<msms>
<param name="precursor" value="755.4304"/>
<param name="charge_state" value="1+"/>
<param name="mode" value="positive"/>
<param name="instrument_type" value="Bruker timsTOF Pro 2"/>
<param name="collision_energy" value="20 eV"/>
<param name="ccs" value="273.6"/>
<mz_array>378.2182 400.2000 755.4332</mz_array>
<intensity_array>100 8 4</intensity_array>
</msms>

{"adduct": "[2M+H]+", "neutral_mass": "377.2103", "formula": "C23H27N3O2", "precursor_ion": "C46H55N6O4+", "fragments": "378.2182 C23H28N3O2+"}
